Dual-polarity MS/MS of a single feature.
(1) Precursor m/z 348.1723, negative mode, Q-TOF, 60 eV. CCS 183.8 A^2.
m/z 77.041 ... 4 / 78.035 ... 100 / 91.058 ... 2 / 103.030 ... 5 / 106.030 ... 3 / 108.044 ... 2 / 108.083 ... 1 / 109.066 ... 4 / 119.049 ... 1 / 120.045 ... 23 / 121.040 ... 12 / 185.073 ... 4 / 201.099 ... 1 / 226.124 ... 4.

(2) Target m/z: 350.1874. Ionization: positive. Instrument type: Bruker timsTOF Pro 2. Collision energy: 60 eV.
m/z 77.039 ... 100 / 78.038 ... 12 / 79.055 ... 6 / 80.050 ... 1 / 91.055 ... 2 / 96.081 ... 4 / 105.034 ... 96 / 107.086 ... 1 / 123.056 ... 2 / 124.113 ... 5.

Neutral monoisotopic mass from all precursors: 349.1796 from 348.1723 as [M-H]-; 349.1801 from 350.1874 as [M+H]+.
Question: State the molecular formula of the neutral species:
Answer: C21H23N3O2
Question: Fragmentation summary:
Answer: from the [M-H]- precursor, 121.040 C6H5N2O-, 120.045 C7H6NO-, 109.066 C7H9O-, 103.030 C6H3N2-, 78.035 C5H4N-
Question: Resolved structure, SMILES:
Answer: O=C(NC12CCCC1N(C(=O)c1ccccc1)CCC2)c1cccnc1
